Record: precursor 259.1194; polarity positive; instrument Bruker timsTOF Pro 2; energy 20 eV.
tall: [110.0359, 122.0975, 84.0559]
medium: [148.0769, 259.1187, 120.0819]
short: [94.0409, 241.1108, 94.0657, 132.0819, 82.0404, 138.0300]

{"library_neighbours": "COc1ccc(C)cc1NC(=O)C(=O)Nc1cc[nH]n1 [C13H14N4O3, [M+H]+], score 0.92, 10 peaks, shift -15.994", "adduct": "[M+H]+", "candidate_formulas": "C13H14N4O2 (+1.7 ppm), C9H19FO7 (+2.5 ppm), C11H19N2O3P (-4.7 ppm), C8H20FN2O4P (-9.1 ppm); 17 CHNOPSFCl formulas within 10 ppm", "formula": "C13H14N4O2", "fragments": "148.0769 C9H10NO+; 122.0975 C8H12N+; 120.0819 C8H10N+; 110.0359 C4H4N3O+; 84.0559 C3H6N3+", "smiles": "CCc1ccc(NC(=O)C(=O)Nc2cc[nH]n2)cc1"}
